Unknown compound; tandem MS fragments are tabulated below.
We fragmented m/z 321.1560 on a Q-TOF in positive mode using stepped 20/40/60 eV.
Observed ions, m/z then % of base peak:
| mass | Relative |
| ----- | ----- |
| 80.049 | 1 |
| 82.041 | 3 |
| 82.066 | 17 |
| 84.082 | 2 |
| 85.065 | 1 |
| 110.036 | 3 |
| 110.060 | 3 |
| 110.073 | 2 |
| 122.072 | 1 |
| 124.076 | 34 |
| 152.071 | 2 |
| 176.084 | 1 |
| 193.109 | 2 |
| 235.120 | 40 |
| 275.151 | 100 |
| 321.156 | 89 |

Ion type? [M+H]+. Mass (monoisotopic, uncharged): 320.1485. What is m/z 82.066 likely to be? C5H8N+. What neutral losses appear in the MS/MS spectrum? CH2O2 (formic acid (or H2O + CO)) to 275.151. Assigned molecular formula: C15H20N4O4. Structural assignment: Cc1noc(C)c1C(C)C(=O)Nc1cnn(C(C)(C)C(=O)O)c1.
